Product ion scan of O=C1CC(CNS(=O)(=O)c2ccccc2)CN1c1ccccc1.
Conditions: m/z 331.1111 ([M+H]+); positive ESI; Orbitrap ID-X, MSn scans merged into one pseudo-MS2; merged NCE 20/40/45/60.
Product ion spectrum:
mass/charge	INTENSITY	Ion
51.023	0.30	C4H3+
77.038	0.25	C6H5+
79.054	0.09	C6H7+
84.044	0.07	C4H6NO+
95.049	0.40
105.044	0.16
106.065	0.75	C7H8N+
107.073	0.25	C7H9N+
141.000	0.12	C6H5O2S+
144.080	0.05	C10H10N+
190.110	0.07	C11H14N2O+
331.111	1.00	C17H19N2O3S+
